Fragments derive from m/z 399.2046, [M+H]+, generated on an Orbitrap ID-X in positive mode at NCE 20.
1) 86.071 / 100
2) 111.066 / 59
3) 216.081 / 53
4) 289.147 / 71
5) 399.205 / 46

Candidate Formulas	C15H28F2N4O6 (-0.9 ppm), C20H37Cl2FS (-1.0 ppm), C22H22N8 (+1.5 ppm); 40 CHNOPSFCl formulas within 5 ppm
Formula	C22H22N8
Precursor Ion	C22H23N8+
Smiles	N1=C(NN=Cc2c3ccccc3c(C=NNC3=NCCN3)c3ccccc23)NCC1
Name	Bisantrene
